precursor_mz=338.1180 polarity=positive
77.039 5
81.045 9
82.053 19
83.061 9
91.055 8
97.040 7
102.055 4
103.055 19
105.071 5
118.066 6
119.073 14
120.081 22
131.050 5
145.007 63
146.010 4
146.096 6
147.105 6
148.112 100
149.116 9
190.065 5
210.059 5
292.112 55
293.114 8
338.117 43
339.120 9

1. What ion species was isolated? [M+H]+
2. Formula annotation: C15H19N3O4S
3. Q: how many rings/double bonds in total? 8
4. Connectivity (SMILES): CCN(C(Cc1ccccc1)C(=O)O)S(=O)(=O)c1cnn(C)c1
5. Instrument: Bruker timsTOF Pro 2
6. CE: 20/40/60 eV combined
7. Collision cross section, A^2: 257.1
